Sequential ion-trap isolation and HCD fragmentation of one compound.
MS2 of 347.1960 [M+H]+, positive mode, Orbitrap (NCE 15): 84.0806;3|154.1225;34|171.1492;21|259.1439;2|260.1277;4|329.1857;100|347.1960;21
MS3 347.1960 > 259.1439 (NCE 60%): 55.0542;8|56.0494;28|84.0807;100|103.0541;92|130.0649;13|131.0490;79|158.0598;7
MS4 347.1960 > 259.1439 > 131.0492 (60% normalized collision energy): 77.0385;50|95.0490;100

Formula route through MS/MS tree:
C19H27N2O4+ -(C4H8O2)-> C15H19N2O2+ -(C6H12N2O)-> C9H7O+
Formula: C19H26N2O4
Smiles: CC(C)C(=O)NC1CCCN(C(=O)CCc2ccccc2C(=O)O)C1
